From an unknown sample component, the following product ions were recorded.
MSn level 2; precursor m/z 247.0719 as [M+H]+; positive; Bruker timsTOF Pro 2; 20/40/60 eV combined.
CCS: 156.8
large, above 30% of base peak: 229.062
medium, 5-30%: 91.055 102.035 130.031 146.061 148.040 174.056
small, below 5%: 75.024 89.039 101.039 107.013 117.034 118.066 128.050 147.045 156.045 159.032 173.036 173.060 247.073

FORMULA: C12H10N2O4
SMILES: O=C(O)c1cc(-c2ccc3c(c2)OCCO3)[nH]n1
